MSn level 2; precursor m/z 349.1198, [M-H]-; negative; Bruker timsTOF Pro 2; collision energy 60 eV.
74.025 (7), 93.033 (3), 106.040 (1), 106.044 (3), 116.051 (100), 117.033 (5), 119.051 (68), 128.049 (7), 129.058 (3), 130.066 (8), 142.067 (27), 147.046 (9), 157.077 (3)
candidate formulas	C20H18N2O4 (+1.2 ppm), C17H25ClF2OS (-3.4 ppm), C15H18F4N2O3 (+4.9 ppm), C16H28ClO2PS (+9.9 ppm); 88 CHNOPSFCl formulas within 10 ppm
formula	C20H18N2O4
precursor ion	C20H17N2O4-
fragments	147.046 C9H7O2-, 142.067 C10H8N-, 130.066 C9H8N-, 119.051 C8H7O-, 116.051 C8H6N-
name	2-[(2,3-dihydro-1-benzofuran-3-yl)formamido]-3-(1H-indol-3-yl)propanoic acid
smiles	O=C(O)C(Cc1c[nH]c2ccccc12)NC(=O)C1COc2ccccc21
